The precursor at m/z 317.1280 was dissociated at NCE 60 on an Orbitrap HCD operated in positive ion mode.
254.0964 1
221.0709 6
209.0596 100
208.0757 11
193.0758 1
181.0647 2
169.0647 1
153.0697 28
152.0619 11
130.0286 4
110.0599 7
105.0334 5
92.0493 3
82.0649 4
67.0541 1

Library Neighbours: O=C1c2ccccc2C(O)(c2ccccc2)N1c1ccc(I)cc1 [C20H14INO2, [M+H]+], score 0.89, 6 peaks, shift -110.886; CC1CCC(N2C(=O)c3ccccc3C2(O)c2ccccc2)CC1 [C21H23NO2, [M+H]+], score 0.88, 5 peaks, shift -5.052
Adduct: [M+H]+
Neutral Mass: 316.1212
Formula: C20H16N2O2
Rdbe: 14
Smiles: O=C(NCc1cccnc1)c1ccccc1C(=O)c1ccccc1
